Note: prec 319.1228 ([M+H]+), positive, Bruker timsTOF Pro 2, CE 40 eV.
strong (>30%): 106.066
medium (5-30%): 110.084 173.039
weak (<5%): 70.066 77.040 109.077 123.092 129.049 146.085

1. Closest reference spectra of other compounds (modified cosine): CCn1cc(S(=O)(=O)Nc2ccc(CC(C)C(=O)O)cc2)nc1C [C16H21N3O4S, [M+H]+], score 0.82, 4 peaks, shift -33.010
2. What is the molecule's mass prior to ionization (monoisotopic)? 318.1150
3. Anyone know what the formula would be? C15H18N4O2S
4. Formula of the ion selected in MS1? C15H19N4O2S+
5. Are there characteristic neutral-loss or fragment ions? 77.040 = phenyl
6. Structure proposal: CC(C)c1nc(S(=O)(=O)N(CCC#N)c2ccccc2)c[nH]1
